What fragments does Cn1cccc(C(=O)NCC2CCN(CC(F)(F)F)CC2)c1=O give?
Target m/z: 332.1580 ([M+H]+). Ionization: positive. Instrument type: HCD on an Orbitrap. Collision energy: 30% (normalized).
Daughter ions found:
strong (>30%): 180.0994
medium (5-30%): 136.0393 165.0658 332.1577
weak (<5%): 233.1286
